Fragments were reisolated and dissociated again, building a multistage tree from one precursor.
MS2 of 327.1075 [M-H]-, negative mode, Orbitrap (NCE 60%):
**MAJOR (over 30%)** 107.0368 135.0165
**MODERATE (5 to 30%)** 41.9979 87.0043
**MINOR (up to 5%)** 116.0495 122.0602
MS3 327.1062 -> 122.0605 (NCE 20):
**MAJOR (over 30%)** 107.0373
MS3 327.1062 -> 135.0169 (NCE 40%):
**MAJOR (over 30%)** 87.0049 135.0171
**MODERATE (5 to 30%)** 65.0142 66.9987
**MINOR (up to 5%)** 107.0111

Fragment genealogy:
C14H14F3N4O2- -(C7H6F3N3O)-> C7H8NO-
C14H14F3N4O2- -(C10H12N2O2)-> C4H2F3N2-
Question: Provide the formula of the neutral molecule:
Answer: C14H15F3N4O2
Question: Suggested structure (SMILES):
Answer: COc1cccc(NC(=O)NCCn2ccc(C(F)(F)F)n2)c1
